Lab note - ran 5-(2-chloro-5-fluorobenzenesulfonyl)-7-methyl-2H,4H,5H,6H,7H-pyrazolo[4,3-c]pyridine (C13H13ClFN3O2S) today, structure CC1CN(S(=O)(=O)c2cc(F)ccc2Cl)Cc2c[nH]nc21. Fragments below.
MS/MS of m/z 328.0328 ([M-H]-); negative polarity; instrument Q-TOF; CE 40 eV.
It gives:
77.9651 <3%>  107.0616 <100%>  119.0163 <7%>
128.9910 <8%>  134.0722 <8%>  144.0009 <8%>
207.9641 <21%>
